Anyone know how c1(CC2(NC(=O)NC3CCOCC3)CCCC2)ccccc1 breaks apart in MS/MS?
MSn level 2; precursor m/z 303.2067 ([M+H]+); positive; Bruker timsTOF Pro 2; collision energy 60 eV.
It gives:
0-5%: 115.055 [C9H7+] 102.092 [C5H12NO+]
5-30%: 85.066 [C5H9O+] 117.071 [C9H9+]
30-100%: 91.056 [C7H7+]
Ion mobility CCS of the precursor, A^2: 169.0
